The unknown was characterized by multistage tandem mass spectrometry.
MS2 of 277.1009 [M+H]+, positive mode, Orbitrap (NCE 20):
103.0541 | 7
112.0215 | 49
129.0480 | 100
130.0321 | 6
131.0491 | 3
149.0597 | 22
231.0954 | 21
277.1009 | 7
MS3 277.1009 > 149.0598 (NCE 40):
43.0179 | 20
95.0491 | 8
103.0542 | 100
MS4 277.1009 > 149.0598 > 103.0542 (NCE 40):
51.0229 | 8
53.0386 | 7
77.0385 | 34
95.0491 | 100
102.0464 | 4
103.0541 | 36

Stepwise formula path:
C14H17N2O2S+ -(C5H8N2S)-> C9H9O2+ -(CH2O2)-> C8H7+
{"formula": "C14H16N2O2S", "smiles": "OC(=O)C(C)(NCc1csc(C)n1)c1ccccc1"}
